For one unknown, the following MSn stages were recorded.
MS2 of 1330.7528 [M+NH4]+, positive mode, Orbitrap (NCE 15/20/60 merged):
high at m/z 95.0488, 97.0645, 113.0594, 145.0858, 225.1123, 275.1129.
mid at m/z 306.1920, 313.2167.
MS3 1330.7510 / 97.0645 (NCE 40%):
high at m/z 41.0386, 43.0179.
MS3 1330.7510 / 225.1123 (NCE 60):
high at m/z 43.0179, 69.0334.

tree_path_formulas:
C67H112NO25+, minus C61H103NO24 gives C6H9O+
Formula: C67H108O25
Class: Steroids and steroid derivatives / Steroidal glycosides
Smiles: CC=C(C)C(=O)OC1CC2C(CC=C3CC(OC4CC(OC)C(OC5CC(OC)C(OC6CC(OC)C(OC7CC(OC)C(OC8CC(OC)C(OC9OC(CO)C(O)C(O)C9O)C(C)O8)C(C)O7)C(C)O6)C(C)O5)C(C)O4)CCC32C)C2(O)CCC(C(C)=O)C12C
